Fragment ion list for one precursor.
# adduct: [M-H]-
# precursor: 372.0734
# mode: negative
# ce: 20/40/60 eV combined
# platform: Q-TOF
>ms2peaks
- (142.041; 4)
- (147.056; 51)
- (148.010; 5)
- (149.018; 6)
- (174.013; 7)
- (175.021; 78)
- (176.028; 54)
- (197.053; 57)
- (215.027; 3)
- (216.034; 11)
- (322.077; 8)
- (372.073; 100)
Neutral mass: 373.0809
PRECURSOR_FORMULA: C17H12F2N5OS-
Q: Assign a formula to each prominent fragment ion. 322.077 C16H12N5OS-; 216.034 C9H6N5S-
m/z 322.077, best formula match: C16H12N5OS-
Which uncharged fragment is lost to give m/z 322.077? CF2
Formula: C17H13F2N5OS
How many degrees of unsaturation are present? 13
What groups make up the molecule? benzene ring, pyridine, imidazole
Proposed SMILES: c12nc(-c3cccnc3)cn1nc(NCc1ccccc1OC(F)F)s2
